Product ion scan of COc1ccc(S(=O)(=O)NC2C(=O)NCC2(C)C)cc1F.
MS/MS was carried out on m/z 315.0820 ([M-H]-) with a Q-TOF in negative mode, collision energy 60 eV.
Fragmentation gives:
110.017  100
125.037  53
125.042  21
126.013  48
Ion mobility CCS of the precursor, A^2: 180.5
